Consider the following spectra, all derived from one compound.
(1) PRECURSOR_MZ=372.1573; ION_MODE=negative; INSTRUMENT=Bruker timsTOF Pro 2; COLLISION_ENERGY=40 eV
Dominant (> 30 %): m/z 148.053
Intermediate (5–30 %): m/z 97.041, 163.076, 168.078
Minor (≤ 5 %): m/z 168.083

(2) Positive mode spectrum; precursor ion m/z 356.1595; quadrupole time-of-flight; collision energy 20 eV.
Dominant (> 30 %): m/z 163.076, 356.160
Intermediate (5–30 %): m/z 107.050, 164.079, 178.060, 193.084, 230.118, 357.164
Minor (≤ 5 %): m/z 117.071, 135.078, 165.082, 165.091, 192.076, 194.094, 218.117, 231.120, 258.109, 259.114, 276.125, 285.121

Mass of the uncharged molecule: 373.1646 from 372.1573 as [M-H]-, 373.1628 from 356.1595 as [M+H-H2O]+.
Top-ranked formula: C19H23N3O5. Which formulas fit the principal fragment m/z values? from the [M+H-H2O]+ precursor, 230.118 C14H16NO2+, 178.060 C8H8N3O2+, 163.076 C10H11O2+, 107.050 C7H7O+. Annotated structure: CC=Cc1ccc(OCC(=O)N(C)CC(=O)Nc2cc(C)on2)c(OC)c1.
